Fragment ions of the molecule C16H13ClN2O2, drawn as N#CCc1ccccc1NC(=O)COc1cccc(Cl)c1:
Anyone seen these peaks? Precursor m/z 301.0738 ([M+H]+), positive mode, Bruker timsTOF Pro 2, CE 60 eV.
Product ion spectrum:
117.058 100 C8H7N+
111.000 45 C6H4Cl+
91.055 15 C7H7+
132.068 13 C8H8N2+
75.023 12 C6H3+
90.047 12 C7H6+
104.050 12 C7H6N+
131.061 10 C8H7N2+
106.065 9 C7H8N+
77.039 9 C6H5+
89.039 6 C7H5+
145.076 6 C9H9N2+
74.016 4 C6H2+
128.050 4 C9H6N+
139.006 3
130.066 3 C9H8N+
116.050 2 C8H6N+
